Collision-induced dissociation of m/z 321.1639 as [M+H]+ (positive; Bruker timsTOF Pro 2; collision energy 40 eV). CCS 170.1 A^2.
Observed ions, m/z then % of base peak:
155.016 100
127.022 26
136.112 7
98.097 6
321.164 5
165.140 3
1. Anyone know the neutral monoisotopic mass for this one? 320.1558
2. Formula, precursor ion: C17H25N2O2S+
3. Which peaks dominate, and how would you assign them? 155.016 C7H7O2S+, 136.112 C9H14N+, 127.022 C6H7OS+, 98.097 C6H12N+
4. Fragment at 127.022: C6H7OS+
5. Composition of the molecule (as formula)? C17H24N2O2S
6. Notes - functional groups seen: ester; methoxy; tertiary amine; piperidine; pyrrolidine; thiophene
7. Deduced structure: COC(=O)c1ccc(CN2CC3CN4CCCCC4C3C2)s1
8. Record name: methyl 5-({decahydro-1H-pyrrolo[3,4-a]indolizin-2-yl}methyl)thiophene-2-carboxylate
